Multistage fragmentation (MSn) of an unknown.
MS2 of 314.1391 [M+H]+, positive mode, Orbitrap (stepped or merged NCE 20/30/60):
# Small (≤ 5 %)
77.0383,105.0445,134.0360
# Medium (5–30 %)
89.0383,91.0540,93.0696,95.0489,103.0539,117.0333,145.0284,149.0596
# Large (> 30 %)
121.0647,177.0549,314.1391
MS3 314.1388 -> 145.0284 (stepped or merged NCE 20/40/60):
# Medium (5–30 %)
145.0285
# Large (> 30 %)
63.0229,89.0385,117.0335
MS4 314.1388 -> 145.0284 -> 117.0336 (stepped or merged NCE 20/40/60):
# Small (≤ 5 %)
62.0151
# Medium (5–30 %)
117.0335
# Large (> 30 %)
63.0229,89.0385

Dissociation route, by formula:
C18H20NO4+ -(C9H15NO2)-> C9H5O2+ -(CO)-> C8H5O+
MolecularFormula: C18H19NO4
Identify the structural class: Phenols / Methoxyphenols
Suggested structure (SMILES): COc1cc(C=CC(=O)NCCc2ccc(O)cc2)ccc1O
Which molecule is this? N-trans-Feruloyltyramine
In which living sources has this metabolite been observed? Piper nigrum, Tinospora crispa, Capsicum annuum and others
